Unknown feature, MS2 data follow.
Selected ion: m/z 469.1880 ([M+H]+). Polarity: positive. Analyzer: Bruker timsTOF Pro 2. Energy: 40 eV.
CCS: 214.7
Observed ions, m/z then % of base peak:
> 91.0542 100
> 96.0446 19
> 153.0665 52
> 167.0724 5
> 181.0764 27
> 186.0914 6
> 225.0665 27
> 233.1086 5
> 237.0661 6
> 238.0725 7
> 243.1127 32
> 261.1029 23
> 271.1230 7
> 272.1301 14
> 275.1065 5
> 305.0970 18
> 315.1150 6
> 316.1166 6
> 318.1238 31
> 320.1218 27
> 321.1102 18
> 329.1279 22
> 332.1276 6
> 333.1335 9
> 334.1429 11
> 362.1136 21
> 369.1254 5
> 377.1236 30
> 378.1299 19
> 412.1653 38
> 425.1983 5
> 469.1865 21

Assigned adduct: [M+H]+. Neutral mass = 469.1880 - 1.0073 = 468.1807 Da.
At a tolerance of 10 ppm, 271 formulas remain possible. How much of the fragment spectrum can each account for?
C20H24N10O2S +0.6 ppm, 100%
C15H27F3N10S2 -1.4 ppm, 94%
C27H24N4O4 +2.1 ppm, 100%
Equal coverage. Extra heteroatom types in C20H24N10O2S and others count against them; C27H24N4O4 stands (+2.1 ppm, RDBE 18).
Major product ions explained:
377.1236 C20H17N4O4+, loss of toluene (C7H8)
362.1136 C20H16N3O4+, loss of C7H9N
333.1335 C19H17N4O2+, loss of C8H8O2
329.1279 C21H17N2O2+, loss of C6H8N2O2
318.1238 C19H16N3O2+, loss of C8H9NO2
261.1029 C17H13N2O+, loss of C10H12N2O3
225.0665 C13H9N2O2+, loss of C14H16N2O2
181.0764 C12H9N2+, loss of C15H16N2O4
91.0542 C7H7+, loss of C20H18N4O4; benzyl/tropylium
Substructures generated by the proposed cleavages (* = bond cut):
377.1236 *N1CC(=Cc2cn(C)c(=O)n(C)c2=O)c2nc3ccccc3c(C(=O)O)c2C1
362.1136 *CC(=Cc1cn(C)c(=O)n(C)c1=O)c1nc2ccccc2c(C(=O)O)c1C*
333.1335 *c1c2c(nc3ccccc13)C(=Cc1cn(C)c(=O)n(C)c1=O)CN(*)C2
329.1279 *C=C1CN(Cc2ccccc2)Cc2c1nc1ccccc1c2C(=O)O
Structure: Cn1cc(C=C2CN(Cc3ccccc3)Cc3c2nc2ccccc2c3C(=O)O)c(=O)n(C)c1=O (C27H24N4O4).
